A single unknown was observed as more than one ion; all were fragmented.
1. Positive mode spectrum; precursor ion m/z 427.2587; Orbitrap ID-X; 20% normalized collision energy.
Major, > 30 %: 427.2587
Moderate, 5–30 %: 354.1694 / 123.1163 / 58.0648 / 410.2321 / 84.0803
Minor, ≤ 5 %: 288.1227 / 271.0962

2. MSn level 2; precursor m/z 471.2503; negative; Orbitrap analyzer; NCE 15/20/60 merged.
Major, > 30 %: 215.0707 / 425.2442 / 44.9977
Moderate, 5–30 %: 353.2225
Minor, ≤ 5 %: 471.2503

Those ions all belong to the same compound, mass 426.2514 from 427.2587 as [M+H]+, 426.2521 from 471.2503 as [M+HCOO]-.
Give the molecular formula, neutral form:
C25H34N2O4
Product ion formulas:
from the [M+H]+ precursor, 410.2321 C25H32NO4+, 354.1694 C21H24NO4+, 123.1163 C9H15+, 84.0803 C5H10N+, 58.0648 C3H8N+
2D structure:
Cc1cc(OC(C)C(=O)NC2CC(C)(C)NC(C)(C)C2)c2c3c(c(=O)oc2c1)CCC3
